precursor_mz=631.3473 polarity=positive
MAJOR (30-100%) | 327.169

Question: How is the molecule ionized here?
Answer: [2M+Na]+
Question: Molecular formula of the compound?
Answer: C17H24N2O3
Question: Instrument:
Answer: Bruker timsTOF Pro 2
Question: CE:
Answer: 20 eV
Question: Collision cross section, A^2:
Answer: 234.3
